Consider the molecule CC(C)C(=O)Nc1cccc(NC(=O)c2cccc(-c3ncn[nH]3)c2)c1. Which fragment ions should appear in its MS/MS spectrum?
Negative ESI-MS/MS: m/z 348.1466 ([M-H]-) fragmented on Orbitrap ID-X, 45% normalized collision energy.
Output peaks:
133.0406 [47][C7H5N2O-] 144.0565 [66][C8H6N3-] 203.0825 [69][C11H11N2O2-] 278.1047 [100][C15H12N5O-] 348.1471 [12][C19H18N5O2-]
